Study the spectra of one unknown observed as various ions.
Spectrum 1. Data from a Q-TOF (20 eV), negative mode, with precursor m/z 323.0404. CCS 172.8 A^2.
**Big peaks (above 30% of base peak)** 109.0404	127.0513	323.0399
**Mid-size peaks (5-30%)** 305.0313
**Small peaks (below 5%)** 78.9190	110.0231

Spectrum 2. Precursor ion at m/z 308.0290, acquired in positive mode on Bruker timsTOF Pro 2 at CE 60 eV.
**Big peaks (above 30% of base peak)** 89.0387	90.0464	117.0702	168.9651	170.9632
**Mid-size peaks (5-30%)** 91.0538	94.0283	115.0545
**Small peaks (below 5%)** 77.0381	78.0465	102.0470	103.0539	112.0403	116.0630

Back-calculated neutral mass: 324.0477 from 323.0404 as [M-H]-; 324.0483 from 308.0290 as [M+H-NH3]+.
Formula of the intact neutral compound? C14H17BrN2O2. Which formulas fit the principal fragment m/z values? from the [M+H-NH3]+ precursor, 168.9651 C7H6Br+, 117.0702 C9H9+, 115.0545 C9H7+, 94.0283 C5H4NO+, 91.0538 C7H7+. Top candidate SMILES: CC(CNC(=O)C1CC1C(N)=O)c1ccc(Br)cc1.
